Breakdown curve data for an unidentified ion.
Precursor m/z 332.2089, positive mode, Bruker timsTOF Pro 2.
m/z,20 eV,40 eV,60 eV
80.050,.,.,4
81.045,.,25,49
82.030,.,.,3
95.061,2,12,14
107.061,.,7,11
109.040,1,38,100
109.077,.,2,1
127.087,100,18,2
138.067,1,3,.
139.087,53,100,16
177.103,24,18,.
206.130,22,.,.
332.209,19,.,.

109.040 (C5H5N2O+) becomes the base peak at high energy, while 127.087 (C6H11N2O+) holds that role at low energy.
adduct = [M+H]+
fragments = 206.130 C11H16N3O+; 177.103 C10H13N2O+; 139.087 C7H11N2O+; 127.087 C6H11N2O+; 109.040 C5H5N2O+; 107.061 C6H7N2+; 95.061 C5H7N2+; 81.045 C4H5N2+
formula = C17H25N5O2
smiles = COCCn1cc(CNC(=O)c2cnn(C3CCCC3)c2C)cn1
name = 1-cyclopentyl-N-{[1-(2-methoxyethyl)-1H-pyrazol-4-yl]methyl}-5-methyl-1H-pyrazole-4-carboxamide
